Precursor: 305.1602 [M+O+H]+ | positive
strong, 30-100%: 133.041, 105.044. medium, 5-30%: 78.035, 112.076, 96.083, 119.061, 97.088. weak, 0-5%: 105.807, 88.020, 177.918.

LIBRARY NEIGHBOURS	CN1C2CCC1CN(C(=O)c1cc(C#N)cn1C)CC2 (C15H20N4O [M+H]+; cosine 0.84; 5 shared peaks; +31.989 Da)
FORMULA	C15H20N4O2
FRAGMENTS	133.041 C7H5N2O+, 119.061 C7H7N2+, 112.076 C6H10NO+, 105.044 C6H5N2+, 97.088 C6H11N+, 96.083 C6H10N+, 78.035 C5H4N+
SMILES	CN1CCOC2CCN(C(=O)c3cc(C#N)cn3C)CC21
NAME	1-methyl-5-{4-methyl-octahydro-2H-pyrido[4,3-b][1,4]oxazine-6-carbonyl}-1H-pyrrole-3-carbonitrile
INSTRUMENT	Bruker timsTOF Pro 2
COLLISION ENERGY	60 eV
